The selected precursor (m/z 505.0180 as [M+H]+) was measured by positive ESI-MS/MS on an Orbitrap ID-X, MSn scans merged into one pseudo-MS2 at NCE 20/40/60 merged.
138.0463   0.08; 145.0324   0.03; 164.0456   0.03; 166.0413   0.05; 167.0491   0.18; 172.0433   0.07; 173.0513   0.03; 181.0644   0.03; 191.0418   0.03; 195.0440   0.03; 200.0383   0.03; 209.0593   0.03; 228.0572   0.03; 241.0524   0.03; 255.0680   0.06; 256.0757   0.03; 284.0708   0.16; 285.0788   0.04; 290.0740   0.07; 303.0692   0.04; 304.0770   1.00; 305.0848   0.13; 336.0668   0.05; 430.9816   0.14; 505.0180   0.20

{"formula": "C17H15F2IN4O4", "groups": "alcohol; aniline nitrogen; benzene ring; pyridine; pyrimidine; aryl fluoride", "smiles": "Cn1c(=O)c(F)c(Nc2ccc(I)cc2F)c2c(=O)n(CC(O)CO)cnc21"}
